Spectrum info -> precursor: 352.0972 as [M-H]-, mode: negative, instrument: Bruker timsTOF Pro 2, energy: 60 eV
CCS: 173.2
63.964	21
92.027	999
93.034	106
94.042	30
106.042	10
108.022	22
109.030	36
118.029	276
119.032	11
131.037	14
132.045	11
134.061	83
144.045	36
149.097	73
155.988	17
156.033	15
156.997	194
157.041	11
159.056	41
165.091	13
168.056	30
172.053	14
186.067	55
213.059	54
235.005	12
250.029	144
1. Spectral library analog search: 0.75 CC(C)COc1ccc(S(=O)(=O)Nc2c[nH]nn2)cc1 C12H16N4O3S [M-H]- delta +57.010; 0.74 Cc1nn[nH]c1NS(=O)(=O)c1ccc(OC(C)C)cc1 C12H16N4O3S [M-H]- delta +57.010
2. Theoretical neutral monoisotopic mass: 353.1045
3. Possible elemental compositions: C15H19N3O5S (-0.2 ppm), C10H19F4N3O4S (+3.5 ppm), C11H15N9O3S (+7.4 ppm), C12H20ClF4NO4 (+7.9 ppm); 95 CHNOPSFCl formulas within 10 ppm
4. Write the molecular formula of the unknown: C15H19N3O5S
5. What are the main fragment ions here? 250.029 C10H8N3O3S-; 213.059 C10H13O3S-; 156.997 C6H5O3S-; 149.097 C10H13O-
6. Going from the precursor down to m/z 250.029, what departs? C5H10O2
7. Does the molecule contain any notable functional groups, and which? carboxylic acid; sulfonamide; benzene ring; pyrazole
8. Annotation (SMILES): CCC(C)Oc1cccc(S(=O)(=O)Nc2cnn(C)c2C(=O)O)c1
9. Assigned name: 4-[3-(butan-2-yloxy)benzenesulfonamido]-1-methyl-1H-pyrazole-5-carboxylic acid
